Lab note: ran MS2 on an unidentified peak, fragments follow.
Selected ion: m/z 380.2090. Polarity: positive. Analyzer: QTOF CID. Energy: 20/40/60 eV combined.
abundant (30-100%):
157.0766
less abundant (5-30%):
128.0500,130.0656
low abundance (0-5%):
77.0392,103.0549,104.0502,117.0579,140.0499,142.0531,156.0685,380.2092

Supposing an [M+H]+ ion, M works out to 380.2090 - 1.0073 = 379.2017 Da.
How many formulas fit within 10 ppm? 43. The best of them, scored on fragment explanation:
C21H25N5O2 +2.4 ppm, 100%
C16H26ClN9 +4.6 ppm, 100%
C26H25N3 -8.2 ppm, 100%
In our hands C21H25N5O2 and C26H25N3 covered the product ions equally; we went with C21H25N5O2 (+2.4 ppm, RDBE 12).
Explaining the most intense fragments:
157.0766 C10H9N2+, loss of C11H17N3O2
128.0500 C9H6N+, loss of C12H20N4O2
We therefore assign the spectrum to CC(C(=O)Nc1ccnn1Cc1cnn(-c2ccccc2)c1)C1CCOCC1, a compound of formula C21H25N5O2.
